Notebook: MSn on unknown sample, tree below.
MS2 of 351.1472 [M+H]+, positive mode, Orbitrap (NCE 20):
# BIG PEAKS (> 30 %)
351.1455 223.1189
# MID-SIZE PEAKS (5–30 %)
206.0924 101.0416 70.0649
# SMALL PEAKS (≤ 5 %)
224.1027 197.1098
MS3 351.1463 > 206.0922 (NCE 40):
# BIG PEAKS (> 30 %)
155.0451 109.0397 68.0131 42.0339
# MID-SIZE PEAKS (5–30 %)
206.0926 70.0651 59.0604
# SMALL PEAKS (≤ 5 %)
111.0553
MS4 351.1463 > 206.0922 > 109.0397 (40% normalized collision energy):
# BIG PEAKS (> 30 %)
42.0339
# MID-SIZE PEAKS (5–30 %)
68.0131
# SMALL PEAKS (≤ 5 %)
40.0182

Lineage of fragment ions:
C16H23N4O3S+ -(C6H11NOS)-> C10H12N3O2+ -(C5H7NO)-> C5H5N2O+
{"formula": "C16H22N4O3S", "smiles": "Cc1nc(C(=O)N2CCC(NC(=O)C3CCCSC3)C2)cc(=O)[nH]1"}
